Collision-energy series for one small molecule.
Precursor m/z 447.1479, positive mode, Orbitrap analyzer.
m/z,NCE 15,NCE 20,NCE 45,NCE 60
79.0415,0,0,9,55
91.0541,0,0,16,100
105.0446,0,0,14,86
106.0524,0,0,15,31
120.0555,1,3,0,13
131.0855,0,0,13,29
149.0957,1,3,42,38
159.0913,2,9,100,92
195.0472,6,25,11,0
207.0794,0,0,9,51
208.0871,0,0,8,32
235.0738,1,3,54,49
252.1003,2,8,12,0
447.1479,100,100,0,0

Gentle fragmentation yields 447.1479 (C24H23N4O3S+) as the main ion, while stronger fragmentation makes 91.0541 (C7H7+) the main ion.
Adduct	[M+H]+
Fragments	208.0871 C13H10N3+; 195.0472 C10H11O2S+; 131.0855 C10H11+; 120.0555 C6H6N3+; 91.0541 C7H7+; 79.0415 C5H5N+
Formula	C24H22N4O3S
Smiles	O=S(=O)(Nc1ccccc1Cc1nc(-c2cccnc2)no1)c1ccc2c(c1)CCCC2
